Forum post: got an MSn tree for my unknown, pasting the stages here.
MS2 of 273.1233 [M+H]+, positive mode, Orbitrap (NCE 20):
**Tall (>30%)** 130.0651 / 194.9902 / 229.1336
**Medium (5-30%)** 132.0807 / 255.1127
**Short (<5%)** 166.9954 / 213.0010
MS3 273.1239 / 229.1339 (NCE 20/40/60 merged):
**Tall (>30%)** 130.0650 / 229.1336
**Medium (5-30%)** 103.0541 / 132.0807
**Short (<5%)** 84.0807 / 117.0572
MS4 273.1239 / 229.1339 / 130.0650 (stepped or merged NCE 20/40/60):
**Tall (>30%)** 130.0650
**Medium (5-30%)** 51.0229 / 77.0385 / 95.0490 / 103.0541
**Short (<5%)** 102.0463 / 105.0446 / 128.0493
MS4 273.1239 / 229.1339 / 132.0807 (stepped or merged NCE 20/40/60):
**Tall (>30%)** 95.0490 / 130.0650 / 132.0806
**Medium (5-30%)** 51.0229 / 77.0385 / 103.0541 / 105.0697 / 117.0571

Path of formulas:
C15H17N2O3+, minus CO2 gives C14H17N2O+, minus C5H9NO gives C9H8N+
C15H17N2O3+, minus CO2 gives C14H17N2O+, minus C5H7NO gives C9H10N+
1. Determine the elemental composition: C15H16N2O3
2. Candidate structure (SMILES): O=C(O)c1cn(CC(=O)N2CCCC2)c2ccccc12
